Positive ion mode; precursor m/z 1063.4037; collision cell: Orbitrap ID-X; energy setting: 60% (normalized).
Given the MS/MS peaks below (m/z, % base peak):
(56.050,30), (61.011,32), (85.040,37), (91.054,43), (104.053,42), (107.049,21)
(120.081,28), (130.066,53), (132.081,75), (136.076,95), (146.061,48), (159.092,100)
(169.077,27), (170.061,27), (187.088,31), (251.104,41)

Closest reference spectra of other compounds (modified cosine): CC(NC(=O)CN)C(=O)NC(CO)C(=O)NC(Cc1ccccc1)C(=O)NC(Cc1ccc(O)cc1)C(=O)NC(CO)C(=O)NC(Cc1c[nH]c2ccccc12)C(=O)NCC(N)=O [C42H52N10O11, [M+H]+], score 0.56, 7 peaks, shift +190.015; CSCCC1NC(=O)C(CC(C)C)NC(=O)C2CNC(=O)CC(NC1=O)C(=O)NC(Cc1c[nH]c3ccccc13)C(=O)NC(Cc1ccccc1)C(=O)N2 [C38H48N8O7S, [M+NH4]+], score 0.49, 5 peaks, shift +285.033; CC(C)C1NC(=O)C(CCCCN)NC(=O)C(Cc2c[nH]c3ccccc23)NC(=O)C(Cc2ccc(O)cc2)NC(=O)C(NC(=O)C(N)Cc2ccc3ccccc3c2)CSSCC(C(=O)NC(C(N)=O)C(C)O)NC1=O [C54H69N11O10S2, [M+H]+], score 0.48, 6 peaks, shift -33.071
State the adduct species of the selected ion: [M+H]+
Q: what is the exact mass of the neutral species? 1062.3939
Molecular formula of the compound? C49H62N10O13S2
Which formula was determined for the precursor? C49H63N10O13S2+
Ontology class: Carboxylic acids and derivatives / Amino acids, peptides, and analogues
Please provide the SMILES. CSCCC(NC(=O)C(Cc1ccc(O)cc1)NC(=O)C(N)CC(=O)O)C(=O)NCC(=O)NC(Cc1c[nH]c2ccccc12)C(=O)NC(CCSC)C(=O)NC(CC(=O)O)C(=O)NC(Cc1ccccc1)C(N)=O
